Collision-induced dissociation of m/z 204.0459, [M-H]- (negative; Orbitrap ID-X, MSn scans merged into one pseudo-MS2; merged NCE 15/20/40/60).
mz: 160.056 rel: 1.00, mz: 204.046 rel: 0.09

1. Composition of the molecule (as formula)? C11H8FNO2
2. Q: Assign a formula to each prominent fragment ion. 160.056 C10H7FN-
3. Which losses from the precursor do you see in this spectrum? CO2 (carbon dioxide) to 160.056
4. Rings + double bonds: 8
5. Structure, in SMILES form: c1(C)nc2cc(F)ccc2cc1C(=O)O
